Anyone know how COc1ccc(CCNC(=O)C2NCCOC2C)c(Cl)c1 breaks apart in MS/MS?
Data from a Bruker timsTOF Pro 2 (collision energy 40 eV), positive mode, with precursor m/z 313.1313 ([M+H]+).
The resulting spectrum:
MZ: 100.076,169.042,82.066,72.082,134.073,80.050,154.019
I: 100,48,14,5,4,2,2
CCS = 165.6
